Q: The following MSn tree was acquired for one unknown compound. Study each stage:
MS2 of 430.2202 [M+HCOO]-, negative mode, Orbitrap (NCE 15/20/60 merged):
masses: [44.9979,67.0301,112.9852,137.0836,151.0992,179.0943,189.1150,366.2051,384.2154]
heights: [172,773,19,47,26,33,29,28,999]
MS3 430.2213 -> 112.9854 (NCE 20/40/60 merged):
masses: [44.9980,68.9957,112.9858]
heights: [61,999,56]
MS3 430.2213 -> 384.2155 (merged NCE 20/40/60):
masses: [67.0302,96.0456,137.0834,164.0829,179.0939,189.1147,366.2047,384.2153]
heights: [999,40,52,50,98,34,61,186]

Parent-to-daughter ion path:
C20H28N7O4- -(CH2O2)-> C19H26N7O2-
1. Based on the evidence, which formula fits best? C19H27N7O2
2. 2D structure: CN(C)c1cc(N2CC(O)CC2CNC(=O)C2CC(n3ccnc3)C2)ncn1
